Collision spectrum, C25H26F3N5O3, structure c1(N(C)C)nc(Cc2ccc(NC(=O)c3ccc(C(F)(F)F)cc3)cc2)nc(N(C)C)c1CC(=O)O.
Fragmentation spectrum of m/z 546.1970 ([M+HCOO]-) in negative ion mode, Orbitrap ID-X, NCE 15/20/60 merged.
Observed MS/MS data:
145.0267:48 456.1998:100[C24H25F3N5O-] 478.1358:11 500.1913:6[C25H25F3N5O3-]
